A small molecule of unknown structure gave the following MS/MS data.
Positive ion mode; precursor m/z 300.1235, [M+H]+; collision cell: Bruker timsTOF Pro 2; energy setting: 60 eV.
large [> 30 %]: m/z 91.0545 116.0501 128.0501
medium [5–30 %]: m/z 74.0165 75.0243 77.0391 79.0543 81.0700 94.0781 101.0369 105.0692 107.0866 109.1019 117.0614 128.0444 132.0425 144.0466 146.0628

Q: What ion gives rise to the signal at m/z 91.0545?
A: C7H7+
Q: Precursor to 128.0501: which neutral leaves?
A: C8H12O4
Q: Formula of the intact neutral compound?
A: C17H17NO4
Q: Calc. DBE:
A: 10
Q: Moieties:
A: carboxylic acid, imide, benzene ring
Q: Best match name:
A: 4-(4,6-dimethyl-1,3-dioxo-2,3,3a,4,7,7a-hexahydro-1H-isoindol-2-yl)benzoic acid
Q: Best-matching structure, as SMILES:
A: CC1=CC(C)C2C(=O)N(c3ccc(C(=O)O)cc3)C(=O)C2C1
